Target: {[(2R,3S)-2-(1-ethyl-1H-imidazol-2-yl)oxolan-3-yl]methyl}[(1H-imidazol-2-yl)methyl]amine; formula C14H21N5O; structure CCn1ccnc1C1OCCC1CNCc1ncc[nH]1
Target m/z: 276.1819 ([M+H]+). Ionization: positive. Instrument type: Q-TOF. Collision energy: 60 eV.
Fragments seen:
[81.045, 69]  [82.052, 27]  [97.076, 20]  [106.053, 18]  [109.077, 20]  [119.061, 18]  [121.077, 100]  [135.092, 23]  [136.099, 16]  [137.108, 30]  [149.108, 29]  [167.119, 23]
CCS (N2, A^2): 160.8
